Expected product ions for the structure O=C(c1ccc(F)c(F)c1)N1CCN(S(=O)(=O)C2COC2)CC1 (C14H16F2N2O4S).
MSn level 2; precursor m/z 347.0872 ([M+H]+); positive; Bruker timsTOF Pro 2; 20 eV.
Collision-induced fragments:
141.0148 -> 999 C7H3F2O+, 347.0876 -> 254 C14H17F2N2O4S+, 283.1259 -> 61, 125.1075 -> 60, 189.0693 -> 41 C7H13N2O2S+, 317.0754 -> 33 C13H15F2N2O3S+, 265.1146 -> 29
Ion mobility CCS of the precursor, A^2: 174.4
